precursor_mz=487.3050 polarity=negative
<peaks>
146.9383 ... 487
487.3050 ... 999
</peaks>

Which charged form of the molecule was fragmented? [M-H]-. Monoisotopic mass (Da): 488.3138. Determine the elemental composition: C29H44O6. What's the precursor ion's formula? C29H43O6-. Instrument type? Orbitrap ID-X. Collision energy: 45% (normalized).
